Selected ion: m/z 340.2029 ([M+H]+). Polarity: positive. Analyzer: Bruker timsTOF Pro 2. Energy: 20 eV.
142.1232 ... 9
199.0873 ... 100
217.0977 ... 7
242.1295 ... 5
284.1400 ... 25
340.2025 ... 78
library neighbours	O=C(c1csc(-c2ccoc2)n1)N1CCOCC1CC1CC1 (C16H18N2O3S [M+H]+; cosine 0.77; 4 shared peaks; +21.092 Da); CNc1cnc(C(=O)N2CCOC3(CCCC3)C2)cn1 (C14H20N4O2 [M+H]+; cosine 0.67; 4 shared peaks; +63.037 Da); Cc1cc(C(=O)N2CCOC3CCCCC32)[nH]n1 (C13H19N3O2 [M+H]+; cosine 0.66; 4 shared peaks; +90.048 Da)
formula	C20H25N3O2
groups	amide, benzene ring, morpholine, imidazole
smiles	Cc1cccc(-c2nc(C(=O)N3CCOCC3CC3CC3)c(C)[nH]2)c1
